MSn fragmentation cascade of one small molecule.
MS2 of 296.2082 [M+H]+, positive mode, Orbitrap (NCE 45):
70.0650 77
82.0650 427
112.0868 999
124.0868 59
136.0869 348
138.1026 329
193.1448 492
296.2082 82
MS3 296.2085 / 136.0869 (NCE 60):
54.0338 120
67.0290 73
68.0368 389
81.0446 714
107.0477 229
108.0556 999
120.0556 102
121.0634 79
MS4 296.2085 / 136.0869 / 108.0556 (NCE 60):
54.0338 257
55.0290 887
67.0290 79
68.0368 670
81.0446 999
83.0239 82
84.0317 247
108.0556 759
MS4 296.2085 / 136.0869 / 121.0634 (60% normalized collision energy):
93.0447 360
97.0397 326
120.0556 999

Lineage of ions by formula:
C14H26N5O2+, minus C7H16N2O2 gives C7H10N3+, minus C2H4 gives C5H6N3+
C14H26N5O2+, minus C7H16N2O2 gives C7H10N3+, minus CH3 gives C6H7N3+
1. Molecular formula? C14H25N5O2
2. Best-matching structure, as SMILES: CCn1ccnc1N1CCN(CC(=O)NCCOC)CC1
